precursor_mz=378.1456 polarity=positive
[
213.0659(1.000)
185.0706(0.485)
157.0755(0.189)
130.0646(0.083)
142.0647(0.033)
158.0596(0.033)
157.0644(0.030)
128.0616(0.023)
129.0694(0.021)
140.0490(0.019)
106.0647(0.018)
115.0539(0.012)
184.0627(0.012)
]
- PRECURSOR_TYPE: [M+H]+
- Candidate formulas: C15H25Cl2N5O2 (-0.5 ppm), C17H26F2NO2PS (-1.8 ppm), C21H19N3O4 (+2.0 ppm), C15H20N7O3P (+4.8 ppm); 51 CHNOPSFCl formulas within 5 ppm
- Top-ranked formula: C21H19N3O4
- SMILES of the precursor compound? O=C(Cn1nc(-c2ccccc2)ccc1=O)NC(Cc1ccccc1)C(=O)O
- Instrument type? Orbitrap ID-X
- CE: NCE 15/20/60 merged
